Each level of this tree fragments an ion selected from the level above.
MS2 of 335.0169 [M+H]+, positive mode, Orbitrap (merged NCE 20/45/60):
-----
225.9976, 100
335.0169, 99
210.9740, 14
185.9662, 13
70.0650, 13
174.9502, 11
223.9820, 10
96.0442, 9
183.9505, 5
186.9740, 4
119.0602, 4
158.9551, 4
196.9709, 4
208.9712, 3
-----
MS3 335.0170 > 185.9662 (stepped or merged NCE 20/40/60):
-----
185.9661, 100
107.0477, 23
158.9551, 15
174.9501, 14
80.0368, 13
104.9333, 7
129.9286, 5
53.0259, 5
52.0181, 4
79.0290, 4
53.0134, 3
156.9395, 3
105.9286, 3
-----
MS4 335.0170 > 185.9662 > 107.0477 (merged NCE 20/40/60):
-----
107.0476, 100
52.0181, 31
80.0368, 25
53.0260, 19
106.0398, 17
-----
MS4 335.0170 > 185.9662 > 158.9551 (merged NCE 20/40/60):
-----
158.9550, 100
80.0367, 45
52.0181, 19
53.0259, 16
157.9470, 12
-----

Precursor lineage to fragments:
C10H16BrN4O2S+ -(C5H11NO2S)-> C5H5BrN3+ -(Br)-> C5H5N3+
C10H16BrN4O2S+ -(C5H11NO2S)-> C5H5BrN3+ -(CHN)-> C4H4BrN2+
1. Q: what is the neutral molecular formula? C10H15BrN4O2S
2. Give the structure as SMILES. CN(C1CCN(c2ncc(Br)cn2)C1)S(C)(=O)=O
